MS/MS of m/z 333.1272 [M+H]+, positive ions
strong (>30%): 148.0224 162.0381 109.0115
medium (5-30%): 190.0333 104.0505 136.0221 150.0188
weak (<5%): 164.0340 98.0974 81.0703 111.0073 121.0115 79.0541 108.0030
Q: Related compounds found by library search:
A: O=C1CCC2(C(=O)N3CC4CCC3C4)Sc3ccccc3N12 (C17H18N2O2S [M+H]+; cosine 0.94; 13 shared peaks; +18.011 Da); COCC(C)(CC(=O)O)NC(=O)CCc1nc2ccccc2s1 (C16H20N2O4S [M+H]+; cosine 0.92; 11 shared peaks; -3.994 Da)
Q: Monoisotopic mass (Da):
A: 332.1195
Q: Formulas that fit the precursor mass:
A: C12H23F2O6P (-0.3 ppm), C17H20N2O3S (+1.4 ppm), C14H24ClF3OS (+3.2 ppm), C11H22F2N2O5S (-5.5 ppm), C11H25ClN2O5S (+8.0 ppm); 72 CHNOPSFCl formulas within 10 ppm
Q: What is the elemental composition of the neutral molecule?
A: C17H20N2O3S
Q: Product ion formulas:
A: 190.0333 C10H8NOS+, 162.0381 C9H8NS+, 148.0224 C8H6NS+
Q: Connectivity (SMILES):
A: O=C(CCc1nc2ccccc2s1)NC1(C(=O)O)CCCCC1
Q: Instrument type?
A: Bruker timsTOF Pro 2
Q: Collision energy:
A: 60 eV
Q: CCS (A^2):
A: 178.0
